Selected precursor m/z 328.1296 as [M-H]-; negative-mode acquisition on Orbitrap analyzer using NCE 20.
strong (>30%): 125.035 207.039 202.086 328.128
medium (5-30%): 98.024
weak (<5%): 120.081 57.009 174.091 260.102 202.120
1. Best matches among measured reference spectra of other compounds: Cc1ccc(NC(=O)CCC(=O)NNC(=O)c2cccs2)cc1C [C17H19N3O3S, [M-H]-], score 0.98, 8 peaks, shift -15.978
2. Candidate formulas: C13H23F3NO3P (+0.3 ppm), C11H20N7O3P (+1.1 ppm), C17H19N3O4 (-2.1 ppm), C10H24FN5O2S2 (+4.0 ppm); 22 CHNOPSFCl formulas within 5 ppm
3. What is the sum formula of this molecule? C17H19N3O4
4. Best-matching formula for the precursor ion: C17H18N3O4-
5. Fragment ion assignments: 207.039 C9H7N2O4-, 202.086 C12H12NO2-, 125.035 C5H5N2O2-
6. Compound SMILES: Cc1ccc(NC(=O)CCC(=O)NNC(=O)c2ccco2)c(C)c1
